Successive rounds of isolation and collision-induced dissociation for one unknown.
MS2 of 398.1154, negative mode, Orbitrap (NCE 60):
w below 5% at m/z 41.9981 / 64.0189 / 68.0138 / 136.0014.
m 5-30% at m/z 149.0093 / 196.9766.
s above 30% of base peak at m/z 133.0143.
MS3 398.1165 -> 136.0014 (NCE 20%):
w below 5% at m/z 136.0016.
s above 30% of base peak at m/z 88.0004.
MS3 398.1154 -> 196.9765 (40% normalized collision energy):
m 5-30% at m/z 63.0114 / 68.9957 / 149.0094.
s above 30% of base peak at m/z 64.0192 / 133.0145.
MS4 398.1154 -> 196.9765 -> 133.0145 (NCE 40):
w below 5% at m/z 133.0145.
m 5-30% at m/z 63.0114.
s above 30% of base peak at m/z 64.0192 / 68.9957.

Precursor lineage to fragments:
C18H19F3N3O2S- -(C13H17N2)-> C5H2F3NO2S- -(O2S)-> C5H2F3N-
1. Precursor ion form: [M-H]-
2. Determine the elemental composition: C18H20F3N3O2S
3. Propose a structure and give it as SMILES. Cc1ccc2c(c1)C1CN(C)CCC1N2S(=O)(=O)c1c[nH]c(C(F)(F)F)c1
